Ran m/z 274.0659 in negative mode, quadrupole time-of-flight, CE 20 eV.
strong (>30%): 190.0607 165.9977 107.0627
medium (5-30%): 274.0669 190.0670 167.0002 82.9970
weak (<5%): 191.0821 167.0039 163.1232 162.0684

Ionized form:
[M-H]-
m/z 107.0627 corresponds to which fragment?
C6H7N2-
The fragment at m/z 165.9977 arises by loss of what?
C6H8N2
Candidate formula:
C13H13N3O2S
What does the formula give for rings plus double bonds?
9
Functional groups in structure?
amide; pyridine; thiophene
Assigned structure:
Cc1ccnc(NC(=O)CNC(=O)c2cccs2)c1
